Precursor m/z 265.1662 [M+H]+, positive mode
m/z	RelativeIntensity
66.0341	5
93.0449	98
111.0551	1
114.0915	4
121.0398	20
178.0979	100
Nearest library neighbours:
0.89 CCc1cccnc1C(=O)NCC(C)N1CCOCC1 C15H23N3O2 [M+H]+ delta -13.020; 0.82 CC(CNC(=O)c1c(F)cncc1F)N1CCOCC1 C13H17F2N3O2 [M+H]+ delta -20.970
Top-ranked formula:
C13H20N4O2
Interpreted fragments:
178.0979 C9H12N3O+, 121.0398 C6H5N2O+, 114.0915 C6H12NO+, 93.0449 C5H5N2+, 66.0341 C4H4N+
Can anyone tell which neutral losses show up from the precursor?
C4H9NO (morpholine) to 178.0979
Identify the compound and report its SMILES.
Cc1cnc(C(=O)N(C)CCN2CCOCC2)cn1
Which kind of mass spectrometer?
Bruker timsTOF Pro 2
CE:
40 eV
CCS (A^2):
162.1
